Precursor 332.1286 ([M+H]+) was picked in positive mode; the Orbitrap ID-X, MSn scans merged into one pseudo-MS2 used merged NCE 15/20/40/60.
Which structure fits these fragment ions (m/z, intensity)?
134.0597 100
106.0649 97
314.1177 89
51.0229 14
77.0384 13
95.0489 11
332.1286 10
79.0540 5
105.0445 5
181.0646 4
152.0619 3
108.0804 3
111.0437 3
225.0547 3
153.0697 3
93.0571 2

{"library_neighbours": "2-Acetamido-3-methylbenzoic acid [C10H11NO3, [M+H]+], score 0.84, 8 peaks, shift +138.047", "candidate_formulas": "C13H19ClFN5O2 (+0.6 ppm), C8H16F3N7O4 (-0.8 ppm), C21H17NO3 (+1.5 ppm), C13H18F5NO3 (+1.9 ppm); 30 CHNOPSFCl formulas within 5 ppm", "formula": "C21H17NO3", "fragments": "314.1177 C21H16NO2+; 134.0597 C8H8NO+; 106.0649 C7H8N+", "smiles": "CN(C(=O)c1ccccc1-c1ccccc1C(=O)O)c1ccccc1"}
